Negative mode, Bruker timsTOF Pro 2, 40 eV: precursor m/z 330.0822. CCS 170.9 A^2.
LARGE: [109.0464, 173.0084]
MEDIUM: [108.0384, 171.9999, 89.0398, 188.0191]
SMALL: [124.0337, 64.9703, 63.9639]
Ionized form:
[M-H]-
Major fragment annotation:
173.0084 C7H6FO2S-; 171.9999 C7H5FO2S-; 109.0464 C7H6F-; 108.0384 C7H5F-; 89.0398 C7H5-
Write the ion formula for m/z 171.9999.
C7H5FO2S-
Top-ranked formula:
C14H18FNO5S
Enter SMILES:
COCC1(C(=O)O)CCCN1S(=O)(=O)c1cc(C)cc(F)c1
Structure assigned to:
1-(3-fluoro-5-methylbenzenesulfonyl)-2-(methoxymethyl)pyrrolidine-2-carboxylic acid
